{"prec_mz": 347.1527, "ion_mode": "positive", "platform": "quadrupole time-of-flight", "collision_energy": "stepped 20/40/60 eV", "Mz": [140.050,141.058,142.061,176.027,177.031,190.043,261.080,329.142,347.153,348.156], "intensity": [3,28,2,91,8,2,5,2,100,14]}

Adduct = [M+H]+
Formula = C19H23ClN2O2
Rdbe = 9
Smiles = OC1CCCC1C1COCCN1Cc1cc(Cl)cc2cccnc12
